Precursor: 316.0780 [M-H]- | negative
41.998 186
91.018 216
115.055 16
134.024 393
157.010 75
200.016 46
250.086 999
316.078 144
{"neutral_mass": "317.0863", "candidate_formulas": "C15H15F4NS (-2.7 ppm), C9H21Cl2N5OS (+2.8 ppm), C17H13F2NO3 (-3.4 ppm); 31 CHNOPSFCl formulas within 5 ppm", "formula": "C17H13F2NO3", "smiles": "O=C(NC1Cc2ccccc2C1)c1ccc2c(c1)OC(F)(F)O2", "instrument": "Orbitrap ID-X", "collision_energy": "NCE 30%"}
